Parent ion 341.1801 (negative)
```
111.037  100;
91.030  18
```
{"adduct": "[M-H]-", "candidate_formulas": "C9H24F2N10S (-0.1 ppm), C11H22N10O3 (-0.8 ppm), C19H23FN4O (+5.2 ppm), C14H23F5N4 (+9.0 ppm); 42 CHNOPSFCl formulas within 10 ppm", "formula": "C19H23FN4O", "fragments": "111.037 C5H4FN2-, 91.030 C5H3N2-", "smiles": "O=C(NCC1CCN(CCc2ccccc2)C1)Nc1ccncc1F", "instrument": "Bruker timsTOF Pro 2", "collision_energy": "60 eV", "ccs": "198.5"}
